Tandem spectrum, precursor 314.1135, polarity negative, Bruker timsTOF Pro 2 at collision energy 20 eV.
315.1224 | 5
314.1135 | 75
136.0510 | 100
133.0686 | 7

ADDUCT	[M-H]-
FORMULA	C16H17N3O4
SMILES	COc1ccc(C(CC(=O)O)NC(=O)c2cnc(C)cn2)cc1
NAME	3-(4-methoxyphenyl)-3-[(5-methylpyrazin-2-yl)formamido]propanoic acid
